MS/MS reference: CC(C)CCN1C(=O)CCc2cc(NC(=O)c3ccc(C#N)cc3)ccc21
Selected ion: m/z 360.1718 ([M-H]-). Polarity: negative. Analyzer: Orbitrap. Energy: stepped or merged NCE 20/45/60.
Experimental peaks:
ProductMz,int,Ion
40.0201,0.03,
41.9980,0.04,CNO-
102.0343,0.68,C7H4N-
144.0447,0.02,C9H6NO-
146.0239,0.03,
187.0503,0.09,C10H7N2O2-
229.1336,0.02,C14H17N2O-
257.1286,0.18,C15H17N2O2-
260.0820,0.08,C16H10N3O-
261.0896,0.11,
289.0847,0.11,C17H11N3O2-
360.1713,1.00,C22H22N3O2-
